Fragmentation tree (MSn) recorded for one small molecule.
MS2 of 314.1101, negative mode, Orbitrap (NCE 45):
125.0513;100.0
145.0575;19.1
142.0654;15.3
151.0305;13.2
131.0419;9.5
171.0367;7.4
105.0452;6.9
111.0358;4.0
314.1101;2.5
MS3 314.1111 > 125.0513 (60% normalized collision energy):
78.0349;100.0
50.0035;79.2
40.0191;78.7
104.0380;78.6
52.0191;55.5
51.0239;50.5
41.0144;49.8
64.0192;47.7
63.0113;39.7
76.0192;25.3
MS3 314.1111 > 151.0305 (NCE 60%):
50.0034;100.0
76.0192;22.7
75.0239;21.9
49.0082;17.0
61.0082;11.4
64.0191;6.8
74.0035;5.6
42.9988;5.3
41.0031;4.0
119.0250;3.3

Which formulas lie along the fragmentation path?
C17H14F2N3O- -(C11H8FNO)-> C6H6FN2-
- Which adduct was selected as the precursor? [M-H]-
- Determine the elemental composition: C17H15F2N3O
- Write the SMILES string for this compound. Cc1cc(C(F)F)nn1CC(=O)Nc1cccc2ccccc12
